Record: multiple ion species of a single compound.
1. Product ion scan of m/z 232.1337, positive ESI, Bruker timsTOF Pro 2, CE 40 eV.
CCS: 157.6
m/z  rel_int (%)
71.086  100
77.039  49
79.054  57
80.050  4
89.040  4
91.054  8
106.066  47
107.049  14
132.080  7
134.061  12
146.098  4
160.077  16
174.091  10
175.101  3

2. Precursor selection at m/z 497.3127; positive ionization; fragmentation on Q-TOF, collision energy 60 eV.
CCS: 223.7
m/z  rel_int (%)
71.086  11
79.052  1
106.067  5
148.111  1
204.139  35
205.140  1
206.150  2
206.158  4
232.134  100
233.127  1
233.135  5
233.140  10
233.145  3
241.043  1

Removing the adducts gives 248.1530 from 232.1337 as [M+H-NH3]+, 248.1527 from 497.3127 as [2M+H]+.
{"formula": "C14H20N2O2", "fragments": "from the [M+H-NH3]+ precursor, 134.061 C8H8NO+; 106.066 C7H8N+; 79.054 C6H7+; 77.039 C6H5+; 71.086 C5H11+", "smiles": "CCC(C)(C)C(=O)Nc1ccc(C)c(C(N)=O)c1"}
